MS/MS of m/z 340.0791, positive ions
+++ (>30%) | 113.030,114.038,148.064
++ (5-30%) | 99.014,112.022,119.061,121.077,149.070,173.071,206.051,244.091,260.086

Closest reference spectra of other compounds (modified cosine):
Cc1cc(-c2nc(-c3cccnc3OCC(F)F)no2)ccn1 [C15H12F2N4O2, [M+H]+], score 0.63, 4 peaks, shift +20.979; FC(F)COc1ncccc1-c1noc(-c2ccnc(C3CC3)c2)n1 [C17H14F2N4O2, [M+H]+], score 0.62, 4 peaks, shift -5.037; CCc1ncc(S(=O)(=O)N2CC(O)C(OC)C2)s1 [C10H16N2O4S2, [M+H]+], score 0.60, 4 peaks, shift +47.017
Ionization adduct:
[M+H]+
Molecular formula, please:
C14H17N3O3S2
Annotate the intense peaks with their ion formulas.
148.064 C8H8N2O+; 114.038 C5H8NS+; 113.030 C5H7NS+
What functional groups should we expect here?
amide, aniline nitrogen, sulfonamide, benzene ring, thiazole
Can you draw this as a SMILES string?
CCc1ncc(C(=O)Nc2ccccc2N(C)S(C)(=O)=O)s1
Name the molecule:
2-ethyl-N-[2-(N-methylmethanesulfonamido)phenyl]-1,3-thiazole-5-carboxamide
MS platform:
Bruker timsTOF Pro 2
Which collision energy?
40 eV
Collision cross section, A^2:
178.2
